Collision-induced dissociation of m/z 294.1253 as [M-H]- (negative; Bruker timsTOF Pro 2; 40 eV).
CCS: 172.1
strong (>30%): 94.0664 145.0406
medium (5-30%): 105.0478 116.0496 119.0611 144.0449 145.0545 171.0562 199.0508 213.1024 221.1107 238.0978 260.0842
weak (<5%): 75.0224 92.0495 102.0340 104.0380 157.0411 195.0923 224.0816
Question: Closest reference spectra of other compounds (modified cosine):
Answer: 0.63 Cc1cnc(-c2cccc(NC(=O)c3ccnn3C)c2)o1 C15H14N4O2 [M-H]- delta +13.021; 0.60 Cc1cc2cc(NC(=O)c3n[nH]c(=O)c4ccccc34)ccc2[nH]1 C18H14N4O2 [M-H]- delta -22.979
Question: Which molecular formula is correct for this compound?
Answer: C17H17N3O2
Question: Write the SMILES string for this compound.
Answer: c1(NC(=O)c2ccc(C)n2C)ccccc1C(=O)NCC#C
